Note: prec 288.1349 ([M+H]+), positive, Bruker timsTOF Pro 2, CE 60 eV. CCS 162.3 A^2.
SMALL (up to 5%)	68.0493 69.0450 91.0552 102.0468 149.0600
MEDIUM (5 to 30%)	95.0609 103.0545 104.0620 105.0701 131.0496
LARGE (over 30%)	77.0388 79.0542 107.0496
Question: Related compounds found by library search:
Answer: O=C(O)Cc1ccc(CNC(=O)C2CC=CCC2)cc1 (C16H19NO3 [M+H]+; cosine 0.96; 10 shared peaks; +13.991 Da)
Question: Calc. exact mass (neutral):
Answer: 287.1270
Question: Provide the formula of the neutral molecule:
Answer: C15H17N3O3
Question: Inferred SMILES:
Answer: CC(C(=O)NCc1ccc(CC(=O)O)cc1)n1cccn1
Question: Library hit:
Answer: 2-(4-{[2-(1H-pyrazol-1-yl)propanamido]methyl}phenyl)acetic acid
